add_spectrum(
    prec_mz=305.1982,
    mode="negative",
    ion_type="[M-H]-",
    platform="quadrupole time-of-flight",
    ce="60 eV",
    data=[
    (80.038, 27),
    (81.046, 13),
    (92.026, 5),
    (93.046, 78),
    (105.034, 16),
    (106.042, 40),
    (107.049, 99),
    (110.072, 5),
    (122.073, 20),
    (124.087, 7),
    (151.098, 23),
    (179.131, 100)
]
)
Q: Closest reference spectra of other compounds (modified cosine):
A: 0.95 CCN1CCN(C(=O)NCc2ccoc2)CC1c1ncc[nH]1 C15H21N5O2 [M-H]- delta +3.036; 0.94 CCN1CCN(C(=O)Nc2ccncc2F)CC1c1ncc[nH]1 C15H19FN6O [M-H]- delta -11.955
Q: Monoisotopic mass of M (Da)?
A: 306.2056
Q: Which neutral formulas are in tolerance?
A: C16H26N4O2 (-0.3 ppm), C13H27FN4O3 (-4.1 ppm), C14H31N2O3P (-5.7 ppm), C12H22N10 (+8.4 ppm); 12 CHNOPSFCl formulas within 10 ppm
Q: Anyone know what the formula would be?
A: C16H26N4O2
Q: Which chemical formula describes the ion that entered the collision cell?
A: C16H25N4O2-
Q: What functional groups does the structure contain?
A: amide; alcohol; tertiary amine; piperazine; imidazole
Q: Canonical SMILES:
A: C1CCCCC1(O)C(=O)N1CCN(CC)C(c2ncc[nH]2)C1
